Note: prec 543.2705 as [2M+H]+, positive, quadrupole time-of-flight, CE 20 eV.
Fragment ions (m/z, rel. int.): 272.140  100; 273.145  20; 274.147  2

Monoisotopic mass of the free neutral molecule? 271.1321. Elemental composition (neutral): C15H17N3O2.
